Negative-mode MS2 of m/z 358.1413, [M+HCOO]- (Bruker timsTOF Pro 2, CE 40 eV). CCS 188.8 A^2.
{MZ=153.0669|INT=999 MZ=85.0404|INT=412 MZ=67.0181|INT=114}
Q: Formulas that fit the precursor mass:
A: C17H19N3O3 (+1.5 ppm), C14H23ClF3NO (+3.4 ppm), C11H20N7O2P (+4.8 ppm); 34 CHNOPSFCl formulas within 10 ppm
Q: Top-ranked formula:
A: C17H19N3O3
Q: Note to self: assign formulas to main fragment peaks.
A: 153.0669 C7H9N2O2-, 85.0404 C3H5N2O-, 67.0181 C4H3O-
Q: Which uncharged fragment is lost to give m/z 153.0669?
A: C11H11NO3
Q: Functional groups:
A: amide, urea, benzene ring, furan
Q: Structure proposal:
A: O=C(NCCNC(=O)c1ccco1)NC1CCc2ccccc21
